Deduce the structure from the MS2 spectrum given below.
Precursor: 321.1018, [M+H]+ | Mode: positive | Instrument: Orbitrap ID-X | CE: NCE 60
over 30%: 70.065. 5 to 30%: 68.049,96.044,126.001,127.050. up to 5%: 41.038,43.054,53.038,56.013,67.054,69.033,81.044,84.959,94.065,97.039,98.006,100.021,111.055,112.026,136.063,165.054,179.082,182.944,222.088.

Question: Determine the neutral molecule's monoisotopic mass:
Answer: 320.0943
Question: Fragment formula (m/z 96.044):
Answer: C5H6NO+
Question: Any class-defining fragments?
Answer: 70.065 = pyrrolinium (proline/pyrrolidine immonium)
Question: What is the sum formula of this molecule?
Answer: C14H16N4O3S
Question: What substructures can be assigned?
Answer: methoxy, urea, pyrrolidine, thiophene
Question: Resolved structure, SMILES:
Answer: COc1nccnc1OC1CCN(C(=O)Nc2cccs2)C1
